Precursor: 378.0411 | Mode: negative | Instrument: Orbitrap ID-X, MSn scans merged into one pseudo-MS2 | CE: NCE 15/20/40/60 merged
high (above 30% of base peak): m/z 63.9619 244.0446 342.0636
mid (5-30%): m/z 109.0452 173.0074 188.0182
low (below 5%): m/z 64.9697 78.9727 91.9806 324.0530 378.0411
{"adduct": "[M+Cl]-", "formula": "C15H18FNO3S2", "groups": "alcohol; sulfonamide; benzene ring; thiophene; aryl fluoride", "smiles": "CC(O)(CNS(=O)(=O)Cc1cccc(F)c1)Cc1ccsc1"}
